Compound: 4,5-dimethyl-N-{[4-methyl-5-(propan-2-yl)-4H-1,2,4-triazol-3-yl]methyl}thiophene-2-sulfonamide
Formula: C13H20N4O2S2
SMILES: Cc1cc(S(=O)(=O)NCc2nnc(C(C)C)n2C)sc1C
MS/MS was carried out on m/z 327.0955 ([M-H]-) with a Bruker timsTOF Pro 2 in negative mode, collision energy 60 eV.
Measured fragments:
major: 111.027
moderate: 70.995 / 96.004
minor: 64.971
Ion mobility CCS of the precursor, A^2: 182.1
